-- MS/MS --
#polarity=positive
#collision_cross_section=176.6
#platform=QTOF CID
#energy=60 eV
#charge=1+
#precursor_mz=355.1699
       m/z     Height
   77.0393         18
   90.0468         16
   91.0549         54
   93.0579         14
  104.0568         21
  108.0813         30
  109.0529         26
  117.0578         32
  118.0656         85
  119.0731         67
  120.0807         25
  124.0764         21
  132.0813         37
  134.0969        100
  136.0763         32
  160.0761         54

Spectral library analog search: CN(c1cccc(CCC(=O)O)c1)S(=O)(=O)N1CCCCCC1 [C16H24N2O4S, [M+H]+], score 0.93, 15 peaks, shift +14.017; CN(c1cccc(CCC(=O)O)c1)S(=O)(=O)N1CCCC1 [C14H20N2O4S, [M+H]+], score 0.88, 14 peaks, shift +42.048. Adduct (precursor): [M+H]+. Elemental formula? C17H26N2O4S. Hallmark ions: 91.0549 = benzyl/tropylium; 77.0393 = phenyl. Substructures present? carboxylic acid; aniline nitrogen; sulfonamide; benzene ring; piperidine. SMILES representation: CCC1CCN(S(=O)(=O)N(C)c2cccc(CCC(=O)O)c2)CC1.
